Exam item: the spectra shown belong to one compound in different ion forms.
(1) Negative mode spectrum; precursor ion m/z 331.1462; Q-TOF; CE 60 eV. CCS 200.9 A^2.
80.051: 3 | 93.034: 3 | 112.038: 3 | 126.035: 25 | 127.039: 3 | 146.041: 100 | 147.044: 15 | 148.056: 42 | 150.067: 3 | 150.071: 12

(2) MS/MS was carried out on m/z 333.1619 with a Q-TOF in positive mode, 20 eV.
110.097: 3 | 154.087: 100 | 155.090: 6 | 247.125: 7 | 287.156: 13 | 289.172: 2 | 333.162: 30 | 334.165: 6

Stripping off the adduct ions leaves 332.1535 from 331.1462 as [M-H]-; 332.1546 from 333.1619 as [M+H]+.
- Which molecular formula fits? C18H21FN2O3
- For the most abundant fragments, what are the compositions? from the [M+H]+ precursor, 287.156 C17H20FN2O+; 247.125 C14H16FN2O+
- Structure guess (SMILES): C1(C(=O)O)CCC(C(=O)N2CCCc3cc(F)ccc32)N1C1CC1
